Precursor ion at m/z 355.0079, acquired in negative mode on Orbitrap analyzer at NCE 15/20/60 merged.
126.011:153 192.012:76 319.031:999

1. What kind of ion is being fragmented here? [M+Cl]-
2. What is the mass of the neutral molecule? 320.0386
3. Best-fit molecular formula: C15H13ClN2O2S
4. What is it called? 1-(1,3-benzodioxol-5-ylmethyl)-3-(4-chlorophenyl)thiourea
5. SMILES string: S=C(NCc1ccc2c(c1)OCO2)Nc1ccc(Cl)cc1
